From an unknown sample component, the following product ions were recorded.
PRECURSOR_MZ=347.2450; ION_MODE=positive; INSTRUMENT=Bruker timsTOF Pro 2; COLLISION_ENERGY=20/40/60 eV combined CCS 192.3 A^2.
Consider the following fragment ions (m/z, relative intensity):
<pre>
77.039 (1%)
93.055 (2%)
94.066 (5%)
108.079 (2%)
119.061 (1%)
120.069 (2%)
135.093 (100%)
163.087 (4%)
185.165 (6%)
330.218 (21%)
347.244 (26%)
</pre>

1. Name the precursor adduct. [M+H]+
2. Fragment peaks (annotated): 330.218 C19H28N3O2+; 185.165 C10H21N2O+; 163.087 C9H11N2O+; 135.093 C8H11N2+; 94.066 C6H8N+
3. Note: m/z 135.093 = C8H11N2+
4. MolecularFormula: C19H30N4O2
5. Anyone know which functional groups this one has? amide, pyrazole
6. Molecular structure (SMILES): Cn1cc2c(n1)CCCC2C(=O)N(CCC1CCCCC1)CC(N)=O
